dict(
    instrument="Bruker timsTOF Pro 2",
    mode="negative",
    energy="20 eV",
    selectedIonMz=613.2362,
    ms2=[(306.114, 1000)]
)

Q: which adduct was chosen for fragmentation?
[2M-H]-
Monoisotopic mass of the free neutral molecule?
307.1220
Elemental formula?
C16H18FNO4
